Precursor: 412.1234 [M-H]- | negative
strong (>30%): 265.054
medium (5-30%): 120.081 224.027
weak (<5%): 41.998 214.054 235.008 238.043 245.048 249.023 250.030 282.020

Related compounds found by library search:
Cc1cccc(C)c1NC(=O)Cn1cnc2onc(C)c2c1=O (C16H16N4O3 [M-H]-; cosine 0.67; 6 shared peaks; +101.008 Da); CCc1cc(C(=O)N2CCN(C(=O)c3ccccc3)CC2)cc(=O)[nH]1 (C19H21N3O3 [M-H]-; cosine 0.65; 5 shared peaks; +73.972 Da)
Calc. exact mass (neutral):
413.1306
Determine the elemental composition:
C22H21ClFN3O2
What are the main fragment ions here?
245.048 C13H10ClN2O-, 41.998 CNO-
Deduced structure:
Cc1ccc(C)c(NC(=O)N2CCc3c(c(=O)c4ccc(Cl)c(F)c4n3C)C2)c1
Which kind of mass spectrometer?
Orbitrap ID-X
Energy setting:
NCE 30
